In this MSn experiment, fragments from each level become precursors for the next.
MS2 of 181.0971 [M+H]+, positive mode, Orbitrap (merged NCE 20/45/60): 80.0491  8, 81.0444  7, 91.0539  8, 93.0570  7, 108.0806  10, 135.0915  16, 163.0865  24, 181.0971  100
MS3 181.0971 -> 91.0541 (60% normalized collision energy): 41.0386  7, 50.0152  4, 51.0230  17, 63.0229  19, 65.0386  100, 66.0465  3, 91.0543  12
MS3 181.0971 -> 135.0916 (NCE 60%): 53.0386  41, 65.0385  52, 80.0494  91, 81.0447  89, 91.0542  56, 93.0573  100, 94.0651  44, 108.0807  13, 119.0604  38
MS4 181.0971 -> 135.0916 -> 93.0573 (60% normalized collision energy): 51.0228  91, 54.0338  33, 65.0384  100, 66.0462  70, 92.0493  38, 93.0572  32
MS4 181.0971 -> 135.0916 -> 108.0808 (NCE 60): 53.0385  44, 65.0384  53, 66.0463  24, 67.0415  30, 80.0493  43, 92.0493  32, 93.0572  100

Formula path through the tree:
C9H13N2O2+ -(CH2O2)-> C8H11N2+ -(C2H4N)-> C6H7N+
C9H13N2O2+ -(CH2O2)-> C8H11N2+ -(CHN)-> C7H10N+
FORMULA	C9H12N2O2
SMILES	O=C(O)c1n[nH]c2c1CCCCC2
